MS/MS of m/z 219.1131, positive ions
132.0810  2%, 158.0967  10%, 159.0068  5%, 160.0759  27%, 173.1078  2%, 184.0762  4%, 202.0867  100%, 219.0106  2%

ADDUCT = [M+H]+
FORMULA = C12H14N2O2
FRAGMENTS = 202.0867 C12H12NO2+, 184.0762 C12H10NO+, 160.0759 C10H10NO+, 158.0967 C11H12N+
RDBE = 7
NP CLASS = Amino acids and Peptides > Small peptides > Aminoacids
GROUPS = carboxylic acid, primary amine, benzene ring, indole
NAME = 1-Methyl-L-tryptophan
SMILES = Cn1cc(CC(N)C(=O)O)c2ccccc21
REPORTED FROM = Aspergillus fumigatus
INSTRUMENT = Orbitrap ID-X
COLLISION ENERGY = 20% (normalized)
